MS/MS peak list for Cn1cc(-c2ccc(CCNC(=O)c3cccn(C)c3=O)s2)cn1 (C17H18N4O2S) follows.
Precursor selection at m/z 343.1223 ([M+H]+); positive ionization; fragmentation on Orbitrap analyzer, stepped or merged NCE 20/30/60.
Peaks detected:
191.0637/1000 = C10H11N2S+
154.0497/999
153.0657/283 = C7H9N2O2+
343.1224/276 = C17H19N4O2S+
136.0392/235 = C7H6NO2+
177.1023/107
135.0440/101
178.0862/84
